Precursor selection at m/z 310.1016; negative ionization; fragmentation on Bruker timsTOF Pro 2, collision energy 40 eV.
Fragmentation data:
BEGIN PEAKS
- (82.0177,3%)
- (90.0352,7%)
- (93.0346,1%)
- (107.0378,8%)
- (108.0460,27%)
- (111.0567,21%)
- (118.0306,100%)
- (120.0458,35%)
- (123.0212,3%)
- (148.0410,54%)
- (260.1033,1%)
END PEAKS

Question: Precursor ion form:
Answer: [M-H]-
Question: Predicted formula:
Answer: C14H15F2N3O3
Question: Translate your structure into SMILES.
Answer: CCn1cc(OCC(=O)Nc2ccccc2OC(F)F)cn1
